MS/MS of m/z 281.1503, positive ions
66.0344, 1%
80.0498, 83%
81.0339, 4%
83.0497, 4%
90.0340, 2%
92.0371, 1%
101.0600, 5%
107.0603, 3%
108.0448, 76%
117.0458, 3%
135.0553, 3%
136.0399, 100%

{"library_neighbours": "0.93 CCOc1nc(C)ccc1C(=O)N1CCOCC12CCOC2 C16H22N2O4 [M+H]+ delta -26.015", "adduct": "[M+H]+", "candidate_formulas": "C14H26ClFS (+0.9 ppm), C14H20N2O4 (+2.6 ppm), C12H22F2N2OS (+3.3 ppm), C9H21ClN6O2 (+5.6 ppm); 19 CHNOPSFCl formulas within 10 ppm", "formula": "C14H20N2O4", "smiles": "CCOC(=O)CCC(C)NC(=O)c1ccc(C)[nH]c1=O", "instrument": "Bruker timsTOF Pro 2", "collision_energy": "60 eV", "ccs": "165.3"}
